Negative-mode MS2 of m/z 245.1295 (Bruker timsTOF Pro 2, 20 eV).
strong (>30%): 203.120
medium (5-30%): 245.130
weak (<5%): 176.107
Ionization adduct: [M-H]-. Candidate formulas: C14H18N2O2 (-0.2 ppm), C11H19FN2O3 (-4.9 ppm), C9H18F4N2O (+5.1 ppm), C13H23ClO2 (-7.6 ppm); 9 CHNOPSFCl formulas within 10 ppm. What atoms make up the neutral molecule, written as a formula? C14H18N2O2. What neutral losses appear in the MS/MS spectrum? C2H2O (ketene) to 203.120. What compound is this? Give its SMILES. c1cccc(C2CC2NC(=O)C(C)NC(C)=O)c1.
